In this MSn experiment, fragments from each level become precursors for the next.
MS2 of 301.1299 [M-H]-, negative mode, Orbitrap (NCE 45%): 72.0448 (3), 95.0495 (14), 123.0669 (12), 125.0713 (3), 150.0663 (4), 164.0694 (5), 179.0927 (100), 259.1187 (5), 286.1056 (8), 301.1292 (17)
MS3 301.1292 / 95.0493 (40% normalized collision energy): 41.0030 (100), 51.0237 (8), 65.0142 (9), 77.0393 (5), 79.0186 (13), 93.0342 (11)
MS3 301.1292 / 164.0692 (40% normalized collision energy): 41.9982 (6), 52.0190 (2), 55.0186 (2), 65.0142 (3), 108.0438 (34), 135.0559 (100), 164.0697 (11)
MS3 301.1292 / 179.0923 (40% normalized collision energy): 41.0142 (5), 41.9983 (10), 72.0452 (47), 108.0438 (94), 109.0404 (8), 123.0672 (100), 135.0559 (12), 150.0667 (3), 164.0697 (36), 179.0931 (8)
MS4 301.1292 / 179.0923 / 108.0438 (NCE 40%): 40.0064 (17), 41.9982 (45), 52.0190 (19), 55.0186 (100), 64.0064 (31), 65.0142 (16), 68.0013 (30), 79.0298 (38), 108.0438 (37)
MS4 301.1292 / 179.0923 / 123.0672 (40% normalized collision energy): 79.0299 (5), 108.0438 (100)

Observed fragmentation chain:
C15H17N4O3-, minus C9H10N4O2 gives C6H7O-
C15H17N4O3-, minus C8H9O2 gives C7H8N4O-
{"formula": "C15H18N4O3", "smiles": "Cc1cc(C(=O)Nc2nn(C)c3c2CC(C)C(=O)N3)c(C)o1"}
